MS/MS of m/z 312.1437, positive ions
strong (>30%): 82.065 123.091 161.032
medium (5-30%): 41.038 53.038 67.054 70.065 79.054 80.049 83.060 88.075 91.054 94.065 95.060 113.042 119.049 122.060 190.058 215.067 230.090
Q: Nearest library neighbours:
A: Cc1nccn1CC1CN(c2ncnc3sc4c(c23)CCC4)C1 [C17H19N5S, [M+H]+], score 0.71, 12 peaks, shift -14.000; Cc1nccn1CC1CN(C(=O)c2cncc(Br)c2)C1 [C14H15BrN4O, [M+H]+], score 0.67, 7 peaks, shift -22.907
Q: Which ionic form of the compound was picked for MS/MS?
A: [M+H]+
Q: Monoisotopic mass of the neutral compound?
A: 311.1358
Q: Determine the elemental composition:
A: C14H16F3N5
Q: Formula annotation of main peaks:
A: 119.049 C6H5N3+; 53.038 C4H5+; 41.038 C3H5+
Q: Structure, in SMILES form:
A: Cc1nc(N2CC(Cn3ccnc3C)C2)cc(C(F)(F)F)n1
Q: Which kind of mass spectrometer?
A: Orbitrap ID-X
Q: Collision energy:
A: 60% (normalized)
